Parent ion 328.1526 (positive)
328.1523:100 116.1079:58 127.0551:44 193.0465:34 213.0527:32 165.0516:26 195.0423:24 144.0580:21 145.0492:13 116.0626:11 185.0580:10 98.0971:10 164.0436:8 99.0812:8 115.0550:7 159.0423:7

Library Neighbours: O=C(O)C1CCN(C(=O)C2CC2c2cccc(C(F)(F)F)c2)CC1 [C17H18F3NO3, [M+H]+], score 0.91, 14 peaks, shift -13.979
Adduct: [M+H]+
Formula: C17H20F3NO2
Fragments: 185.0580 C10H8F3+, 165.0516 C10H7F2+, 164.0436 C10H6F2+, 159.0423 C8H6F3+, 116.1079 C6H14NO+, 116.0626 C9H8+, 99.0812 C6H11O+, 98.0971 C6H12N+
Rdbe: 7
Smiles: O=C(C1CC1c1ccc(C(F)(F)F)cc1)N1CCC(CCO)C1
Instrument: Bruker timsTOF Pro 2
Collision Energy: 20/40/60 eV combined
Ccs: 179.1
